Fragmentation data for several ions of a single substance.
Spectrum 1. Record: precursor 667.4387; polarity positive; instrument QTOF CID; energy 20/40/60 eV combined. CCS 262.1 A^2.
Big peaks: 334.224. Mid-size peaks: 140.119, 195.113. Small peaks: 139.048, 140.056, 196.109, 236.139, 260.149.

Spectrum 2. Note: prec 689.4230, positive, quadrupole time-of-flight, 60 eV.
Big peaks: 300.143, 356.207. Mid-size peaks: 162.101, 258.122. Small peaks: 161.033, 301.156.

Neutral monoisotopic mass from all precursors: 333.2157 from 667.4387 as [2M+H]+, 333.2169 from 689.4230 as [2M+Na]+.
{"formula": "C17H27N5O2", "fragments": "from the [2M+H]+ precursor, 334.224 C17H28N5O2+, 195.113 C10H15N2O2+, 140.119 C7H14N3+", "smiles": "CC(C)(C)c1cc(NC(=O)CCCc2nc(C(C)(C)C)no2)[nH]n1"}
